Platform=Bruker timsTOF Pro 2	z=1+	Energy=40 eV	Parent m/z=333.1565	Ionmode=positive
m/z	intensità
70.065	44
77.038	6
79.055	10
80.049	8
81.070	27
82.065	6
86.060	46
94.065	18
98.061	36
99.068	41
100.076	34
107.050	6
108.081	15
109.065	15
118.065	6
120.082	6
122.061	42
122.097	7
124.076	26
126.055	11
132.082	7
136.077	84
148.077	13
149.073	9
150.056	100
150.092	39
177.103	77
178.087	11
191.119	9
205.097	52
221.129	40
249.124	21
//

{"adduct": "[M+H]+", "formula": "C16H20N4O4", "groups": "amide; morpholine", "smiles": "Cc1noc(C2C(C)OCCN2C(=O)c2noc3c2CCCC3)n1", "name": "3-[(2R,3S)-2-methyl-3-(3-methyl-1,2,4-oxadiazol-5-yl)morpholine-4-carbonyl]-4,5,6,7-tetrahydro-1,2-benzoxazole"}
